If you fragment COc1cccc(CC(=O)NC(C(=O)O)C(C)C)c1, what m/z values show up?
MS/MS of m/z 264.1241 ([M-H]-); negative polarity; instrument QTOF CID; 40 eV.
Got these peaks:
| m/e | abundance | assignment |
| ---: | ---: | ---: |
| 106.043 | 9 | C7H6O- |
| 116.072 | 100 | C5H10NO2- |
